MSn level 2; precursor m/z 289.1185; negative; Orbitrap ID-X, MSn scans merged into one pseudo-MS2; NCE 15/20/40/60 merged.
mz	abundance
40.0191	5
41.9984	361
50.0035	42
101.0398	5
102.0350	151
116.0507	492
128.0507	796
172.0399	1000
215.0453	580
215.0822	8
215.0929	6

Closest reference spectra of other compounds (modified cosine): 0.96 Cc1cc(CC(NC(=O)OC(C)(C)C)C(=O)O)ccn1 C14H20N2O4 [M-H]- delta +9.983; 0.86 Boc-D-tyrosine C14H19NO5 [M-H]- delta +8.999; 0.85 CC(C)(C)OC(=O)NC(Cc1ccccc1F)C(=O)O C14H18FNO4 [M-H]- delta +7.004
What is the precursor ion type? [M-H]-
Candidate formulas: C10H19ClN6O2 (-0.1 ppm), C12H22ClF3O2 (-0.9 ppm), C16H19FN2S (+1.6 ppm), C15H18N2O4 (-3.0 ppm); 14 CHNOPSFCl formulas within 5 ppm
Best-fit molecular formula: C15H18N2O4
Main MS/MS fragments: 172.0399 C10H6NO2-, 128.0507 C9H6N-, 116.0507 C8H6N-, 102.0350 C7H4N-, 41.9984 CNO-
Are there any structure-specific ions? 41.9984 = cyanate
Substructure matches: carboxylic acid; nitrile; carbamate; benzene ring
SMILES: CC(C)(C)OC(=O)NC(Cc1ccccc1C#N)C(=O)O
